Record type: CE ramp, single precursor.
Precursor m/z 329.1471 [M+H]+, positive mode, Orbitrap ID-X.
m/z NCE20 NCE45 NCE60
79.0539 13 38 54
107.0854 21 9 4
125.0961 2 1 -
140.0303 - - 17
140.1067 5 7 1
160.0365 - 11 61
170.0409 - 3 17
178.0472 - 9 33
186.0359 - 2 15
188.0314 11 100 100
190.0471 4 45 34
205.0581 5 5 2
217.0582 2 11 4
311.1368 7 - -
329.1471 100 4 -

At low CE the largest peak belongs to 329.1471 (C16H20F3N2O2+); by high CE, 188.0314 (C8H5F3NO+) is largest.
fragments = 217.0582 C9H8F3N2O+, 190.0471 C8H7F3NO+, 188.0314 C8H5F3NO+, 170.0409 C8H6F2NO+, 160.0365 C7H5F3N+, 140.0303 C7H4F2N+, 107.0854 C8H11+, 79.0539 C6H7+
formula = C16H19F3N2O2
smiles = C1CCC2(C1)C(O)CCN2C(=O)c1ccc(C(F)(F)F)nc1C
